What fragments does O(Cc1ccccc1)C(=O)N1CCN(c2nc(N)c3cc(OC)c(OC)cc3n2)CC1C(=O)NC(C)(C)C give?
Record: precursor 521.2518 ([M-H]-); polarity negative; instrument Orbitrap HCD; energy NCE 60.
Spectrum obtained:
- +++, > 30 %: 167.082 [C8H11N2O2-]
- ++, 5–30 %: 111.020	215.057 [C10H7N4O2-]	230.081
- +, ≤ 5 %: 217.073 [C10H9N4O2-]
